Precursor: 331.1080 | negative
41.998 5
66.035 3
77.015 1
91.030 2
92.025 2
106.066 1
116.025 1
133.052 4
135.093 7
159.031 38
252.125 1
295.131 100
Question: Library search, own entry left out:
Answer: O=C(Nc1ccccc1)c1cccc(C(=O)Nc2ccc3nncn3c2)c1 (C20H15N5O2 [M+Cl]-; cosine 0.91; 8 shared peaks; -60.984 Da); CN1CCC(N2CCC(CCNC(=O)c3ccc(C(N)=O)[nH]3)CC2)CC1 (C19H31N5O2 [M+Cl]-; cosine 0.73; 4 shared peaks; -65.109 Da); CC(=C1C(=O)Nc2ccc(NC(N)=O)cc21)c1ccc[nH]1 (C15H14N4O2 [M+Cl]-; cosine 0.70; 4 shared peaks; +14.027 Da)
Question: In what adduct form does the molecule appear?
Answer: [M+Cl]-
Question: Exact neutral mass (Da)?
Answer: 296.1386
Question: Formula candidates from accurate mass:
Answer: C15H16N6O (+0.1 ppm), C13H25ClO5 (-1.5 ppm), C15H24N2S2 (+1.7 ppm), C12H25FN2OS2 (-2.1 ppm); 17 CHNOPSFCl formulas within 5 ppm
Question: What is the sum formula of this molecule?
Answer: C15H16N6O
Question: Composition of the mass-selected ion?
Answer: C15H16ClN6O-
Question: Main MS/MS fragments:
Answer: 295.131 C15H15N6O-, 159.031 C7H3N4O-, 135.093 C8H11N2-
Question: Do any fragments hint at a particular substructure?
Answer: 41.998 = cyanate
Question: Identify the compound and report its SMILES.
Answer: Cn1nc2c(c1C(=O)Nc1ccc3ncnn3c1)CCCC2
Question: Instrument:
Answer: Orbitrap ID-X, MSn scans merged into one pseudo-MS2
Question: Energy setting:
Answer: stepped or merged NCE 20/30/40/60
